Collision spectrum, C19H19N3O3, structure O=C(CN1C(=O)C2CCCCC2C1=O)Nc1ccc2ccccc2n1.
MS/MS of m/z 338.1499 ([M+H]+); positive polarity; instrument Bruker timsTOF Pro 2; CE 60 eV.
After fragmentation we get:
Large:
81.0710; 128.0503; 145.0767
Medium:
77.0397; 79.0555; 91.0552; 93.0709; 95.0501; 95.0866; 101.0398; 109.0658; 110.0975; 157.0770; 166.0871
Small:
110.0611; 138.0924
